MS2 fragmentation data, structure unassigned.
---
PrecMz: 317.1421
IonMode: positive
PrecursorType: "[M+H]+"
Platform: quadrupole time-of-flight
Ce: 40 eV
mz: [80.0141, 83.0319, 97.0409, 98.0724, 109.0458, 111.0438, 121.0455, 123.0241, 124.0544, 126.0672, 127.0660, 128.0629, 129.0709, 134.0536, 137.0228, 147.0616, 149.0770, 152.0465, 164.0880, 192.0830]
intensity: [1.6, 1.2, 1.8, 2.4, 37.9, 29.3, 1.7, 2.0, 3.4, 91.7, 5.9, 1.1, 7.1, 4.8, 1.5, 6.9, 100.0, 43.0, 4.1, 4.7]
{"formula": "C16H17FN4O2", "smiles": "COc1ccc(NC(=O)N2CCCC2c2ccc(F)cc2)nn1"}
